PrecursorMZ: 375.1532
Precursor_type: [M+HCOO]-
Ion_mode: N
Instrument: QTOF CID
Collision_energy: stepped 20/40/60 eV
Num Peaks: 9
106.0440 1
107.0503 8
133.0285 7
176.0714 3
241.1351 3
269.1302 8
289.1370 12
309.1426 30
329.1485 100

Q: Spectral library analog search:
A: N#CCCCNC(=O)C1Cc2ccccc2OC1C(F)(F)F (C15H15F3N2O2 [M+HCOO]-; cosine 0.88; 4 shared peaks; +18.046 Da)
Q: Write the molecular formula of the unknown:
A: C16H21F3N2O2
Q: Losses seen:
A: CH2O2 (formic acid from the adduct) to 329.1485
Q: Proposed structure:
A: CC1CN(CC(F)(F)F)CCN(C(=O)Cc2cccc(O)c2)C1
Q: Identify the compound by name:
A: 2-(3-hydroxyphenyl)-1-[6-methyl-4-(2,2,2-trifluoroethyl)-1,4-diazepan-1-yl]ethan-1-one
